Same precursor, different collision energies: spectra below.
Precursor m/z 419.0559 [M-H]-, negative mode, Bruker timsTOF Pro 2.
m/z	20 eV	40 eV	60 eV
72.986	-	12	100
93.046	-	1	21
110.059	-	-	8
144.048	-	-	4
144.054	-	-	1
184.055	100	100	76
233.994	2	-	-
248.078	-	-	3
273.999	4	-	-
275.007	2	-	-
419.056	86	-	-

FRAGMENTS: 184.055 C7H10N3OS-
FORMULA: C16H16ClF3N4O2S
SMILES: O=C(NCc1ccc(Cl)c(C(F)(F)F)c1)Nc1nnc(C2CCOCC2)s1
